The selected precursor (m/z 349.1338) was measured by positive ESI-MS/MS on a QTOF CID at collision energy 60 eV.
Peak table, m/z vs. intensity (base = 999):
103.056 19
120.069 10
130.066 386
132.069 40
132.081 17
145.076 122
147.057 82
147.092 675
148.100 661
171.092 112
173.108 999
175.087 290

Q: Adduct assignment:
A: [M+H]+
Q: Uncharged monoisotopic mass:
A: 348.1256
Q: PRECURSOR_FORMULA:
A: C16H21N4O3S+
Q: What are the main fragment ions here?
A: 175.087 C10H11N2O+; 173.108 C11H13N2+; 171.092 C11H11N2+; 148.100 C9H12N2+; 147.092 C9H11N2+; 147.057 C8H7N2O+; 145.076 C9H9N2+; 130.066 C9H8N+
Q: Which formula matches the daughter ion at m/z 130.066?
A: C9H8N+
Q: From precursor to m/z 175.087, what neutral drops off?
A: C6H10N2O2S
Q: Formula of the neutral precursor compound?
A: C16H20N4O3S
Q: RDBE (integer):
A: 9
Q: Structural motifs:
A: amide; aniline nitrogen; sulfonamide; benzene ring; pyrazole
Q: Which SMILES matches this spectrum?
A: CCn1cc(S(=O)(=O)N2CCCc3cccc(NC(C)=O)c32)cn1
